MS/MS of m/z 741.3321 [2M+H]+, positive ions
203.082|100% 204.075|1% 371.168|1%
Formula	C17H21F3N4O2
Fragments	203.082 C11H11N2O2+
Name	5-methyl-8-[4-(2,2,2-trifluoroethyl)piperazine-1-carbonyl]-2,3,4,5-tetrahydro-1H-1,5-benzodiazepin-2-one
Smiles	CN1CCC(=O)Nc2cc(C(=O)N3CCN(CC(F)(F)F)CC3)ccc21
Instrument	Bruker timsTOF Pro 2
Collision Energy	60 eV
Ccs	267.4
